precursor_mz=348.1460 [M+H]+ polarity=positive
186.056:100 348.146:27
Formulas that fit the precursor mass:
C12H22F4N3O2P (+0.4 ppm), C19H17N5O2 (+1.4 ppm), C16H21ClF3N3 (+3.2 ppm), C15H23ClFN3O3 (-7.1 ppm); 63 CHNOPSFCl formulas within 10 ppm
Composition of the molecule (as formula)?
C19H17N5O2
What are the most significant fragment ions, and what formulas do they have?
186.056 C11H8NO2+
Functional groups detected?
amide, nitrile, pyridine, furan
Structure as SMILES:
Cc1nc(-c2ccco2)ccc1C(=O)NCCNc1ncccc1C#N
Instrument:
Bruker timsTOF Pro 2
Energy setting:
20 eV
CCS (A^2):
186.4
